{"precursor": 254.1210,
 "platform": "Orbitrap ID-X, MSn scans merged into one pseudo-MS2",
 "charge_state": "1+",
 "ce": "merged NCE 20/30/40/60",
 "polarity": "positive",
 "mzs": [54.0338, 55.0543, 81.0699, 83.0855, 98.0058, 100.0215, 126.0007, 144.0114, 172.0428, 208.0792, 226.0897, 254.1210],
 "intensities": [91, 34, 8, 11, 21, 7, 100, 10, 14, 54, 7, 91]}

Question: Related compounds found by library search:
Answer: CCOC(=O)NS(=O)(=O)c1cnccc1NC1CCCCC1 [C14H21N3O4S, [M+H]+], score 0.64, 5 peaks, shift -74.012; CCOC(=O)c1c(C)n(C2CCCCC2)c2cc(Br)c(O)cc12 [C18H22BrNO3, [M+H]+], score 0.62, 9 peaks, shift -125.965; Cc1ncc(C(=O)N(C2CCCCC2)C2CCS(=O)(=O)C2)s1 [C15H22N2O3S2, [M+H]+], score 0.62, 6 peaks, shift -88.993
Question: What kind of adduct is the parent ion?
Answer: [M+H]+
Question: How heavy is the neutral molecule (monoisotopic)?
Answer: 253.1136
Question: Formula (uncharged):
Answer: C13H19NO2S
Question: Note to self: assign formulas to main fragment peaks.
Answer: 208.0792 C11H14NOS+; 172.0428 C7H10NO2S+; 144.0114 C5H6NO2S+; 126.0007 C5H4NOS+; 98.0058 C4H4NS+; 83.0855 C6H11+; 81.0699 C6H9+; 55.0543 C4H7+
Question: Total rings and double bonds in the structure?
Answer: 5
Question: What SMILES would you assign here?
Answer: CCOC(=O)c1c(C2CCCCC2)csc1N
